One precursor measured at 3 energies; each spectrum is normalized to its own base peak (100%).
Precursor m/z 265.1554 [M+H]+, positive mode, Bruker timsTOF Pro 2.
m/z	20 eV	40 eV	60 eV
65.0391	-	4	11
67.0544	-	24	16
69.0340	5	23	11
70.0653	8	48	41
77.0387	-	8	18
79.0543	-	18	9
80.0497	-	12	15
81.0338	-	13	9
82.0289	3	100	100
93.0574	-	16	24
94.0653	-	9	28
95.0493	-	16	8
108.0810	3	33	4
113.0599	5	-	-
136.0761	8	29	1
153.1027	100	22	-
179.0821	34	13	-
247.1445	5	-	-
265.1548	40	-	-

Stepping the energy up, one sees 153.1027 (C8H13N2O+) lose its lead to 82.0289 (C4H4NO+).
1. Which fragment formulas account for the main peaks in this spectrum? 179.0821 C9H11N2O2+, 153.1027 C8H13N2O+, 136.0761 C8H10NO+, 108.0810 C7H10N+, 95.0493 C6H7O+, 94.0653 C6H8N+, 93.0574 C6H7N+, 82.0289 C4H4NO+
2. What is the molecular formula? C14H20N2O3
3. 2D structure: Cc1cc(C2CCCN2C(=O)C2CCOC2C)on1
